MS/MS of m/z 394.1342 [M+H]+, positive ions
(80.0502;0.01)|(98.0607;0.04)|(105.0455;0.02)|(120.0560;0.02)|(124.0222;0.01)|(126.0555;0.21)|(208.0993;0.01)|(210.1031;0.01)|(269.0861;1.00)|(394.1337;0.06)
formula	C20H19N5O2S
rdbe	14
smiles	C1(=O)CCC(=O)N1CCSc1nnc(-c2ccncc2)n1-c1ccc(C)cc1
instrument	Bruker timsTOF Pro 2
collision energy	40 eV
ccs	197.7
